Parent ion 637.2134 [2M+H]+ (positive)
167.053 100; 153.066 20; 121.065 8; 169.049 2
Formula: C16H18N2O3S
Fragments: 167.053 C9H11OS+; 153.066 C7H9N2O2+
Rdbe: 9
Groups: amide; benzene ring; pyridine
Smiles: CC(c1ccc(S(C)=O)cc1)N(C)C(=O)c1ncccc1O
Instrument: Bruker timsTOF Pro 2
Collision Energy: 40 eV
Ccs: 226.1
